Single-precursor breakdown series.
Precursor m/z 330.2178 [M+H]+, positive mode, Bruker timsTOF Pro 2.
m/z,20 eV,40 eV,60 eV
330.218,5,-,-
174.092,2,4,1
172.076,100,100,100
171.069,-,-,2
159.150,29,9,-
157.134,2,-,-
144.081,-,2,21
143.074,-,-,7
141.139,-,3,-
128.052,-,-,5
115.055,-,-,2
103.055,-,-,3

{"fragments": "172.076 C11H10NO+, 159.150 C8H19N2O+, 144.081 C10H10N+", "formula": "C19H27N3O2", "name": "5-{[4-(2-hydroxybutyl)piperazin-1-yl]methyl}-2-methylquinolin-8-ol", "smiles": "CCC(O)CN1CCN(Cc2ccc(O)c3nc(C)ccc23)CC1"}
